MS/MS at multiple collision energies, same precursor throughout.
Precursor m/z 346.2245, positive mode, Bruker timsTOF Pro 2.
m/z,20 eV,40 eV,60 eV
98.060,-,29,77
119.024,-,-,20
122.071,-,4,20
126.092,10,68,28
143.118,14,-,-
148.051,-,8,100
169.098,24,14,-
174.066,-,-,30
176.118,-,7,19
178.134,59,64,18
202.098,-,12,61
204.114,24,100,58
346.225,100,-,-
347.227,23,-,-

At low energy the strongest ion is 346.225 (C18H28N5O2+), but at high energy 148.051 (C7H6N3O+) outgrows it.
ADDUCT: [M+H]+
FORMULA: C18H27N5O2
NAME: 3-[3-(2-oxopyrrolidin-1-yl)propyl]-1-[6-(piperidin-1-yl)pyridin-3-yl]urea
SMILES: C1CCN(CCCNC(=O)Nc2ccc(N3CCCCC3)nc2)C1=O
